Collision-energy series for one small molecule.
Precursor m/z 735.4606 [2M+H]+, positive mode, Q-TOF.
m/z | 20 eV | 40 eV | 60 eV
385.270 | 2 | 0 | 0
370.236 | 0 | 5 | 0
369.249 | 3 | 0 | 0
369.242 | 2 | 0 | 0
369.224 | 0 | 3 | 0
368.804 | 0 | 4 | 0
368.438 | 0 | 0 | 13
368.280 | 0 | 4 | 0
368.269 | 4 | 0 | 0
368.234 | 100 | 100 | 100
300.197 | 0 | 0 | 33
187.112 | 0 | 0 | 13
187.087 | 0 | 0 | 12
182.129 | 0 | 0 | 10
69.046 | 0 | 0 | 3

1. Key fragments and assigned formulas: 368.234 C22H30N3O2+, 300.197 C19H26NO2+, 187.112 C13H15O+, 187.087 C11H11N2O+
2. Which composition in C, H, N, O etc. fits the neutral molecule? C22H29N3O2
3. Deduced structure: O=C(CCCc1ccc(C2CC2)cc1)NC1CC(Cn2ccnc2)CC1O
